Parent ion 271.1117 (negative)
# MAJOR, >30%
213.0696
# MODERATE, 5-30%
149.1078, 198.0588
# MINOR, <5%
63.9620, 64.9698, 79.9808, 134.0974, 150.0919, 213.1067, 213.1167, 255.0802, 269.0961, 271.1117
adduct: [M-H]-
neutral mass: 272.1195
formula: C12H20N2O3S
precursor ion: C12H19N2O3S-
fragments: 213.0696 C9H13N2O2S-, 198.0588 C9H12NO2S-, 64.9698 HO2S-
smiles: CC(O)CNS(=O)(=O)c1ccc(C(C)(C)C)nc1
instrument: Orbitrap ID-X
collision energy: 45% (normalized)
